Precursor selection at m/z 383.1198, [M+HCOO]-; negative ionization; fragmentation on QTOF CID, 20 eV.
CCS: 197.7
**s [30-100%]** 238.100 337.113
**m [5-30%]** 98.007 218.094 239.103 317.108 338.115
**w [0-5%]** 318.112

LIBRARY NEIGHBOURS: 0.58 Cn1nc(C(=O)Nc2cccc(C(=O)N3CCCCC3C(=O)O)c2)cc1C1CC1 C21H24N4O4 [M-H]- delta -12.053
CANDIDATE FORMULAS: C16H25Cl2FO2 (+0.1 ppm), C15H19FN4O2S (+1.0 ppm), C17H20ClFN2O2 (+5.5 ppm), C14H24Cl2F4 (+7.3 ppm), C15H24F2O2S2 (+8.9 ppm); 71 CHNOPSFCl formulas within 10 ppm
FORMULA: C15H19FN4O2S
FRAGMENTS: 337.113 C15H18FN4O2S-, 317.108 C15H17N4O2S-, 238.100 C11H13FN3O2-
SMILES: C1(CNC(=O)Nc2ccsc2)CC(F)CN1Cc1cc(C)no1
